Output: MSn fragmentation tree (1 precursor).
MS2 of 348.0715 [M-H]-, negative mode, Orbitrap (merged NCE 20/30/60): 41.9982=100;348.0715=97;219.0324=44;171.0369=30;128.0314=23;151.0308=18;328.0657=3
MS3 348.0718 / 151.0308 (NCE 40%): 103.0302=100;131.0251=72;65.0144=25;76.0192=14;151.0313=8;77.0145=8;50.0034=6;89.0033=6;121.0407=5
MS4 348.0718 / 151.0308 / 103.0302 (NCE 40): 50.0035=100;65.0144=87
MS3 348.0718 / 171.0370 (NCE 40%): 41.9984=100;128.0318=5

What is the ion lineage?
C17H13ClF2N3O-, minus C10H9ClFN gives C7H4FN2O-, minus CHFO gives C6H3N2-
C17H13ClF2N3O-, minus C10H8ClN gives C7H5F2N2O-
FORMULA: C17H14ClF2N3O
SMILES: O=C(NCCc1c[nH]c2ccc(Cl)cc12)C(F)(F)c1cccnc1
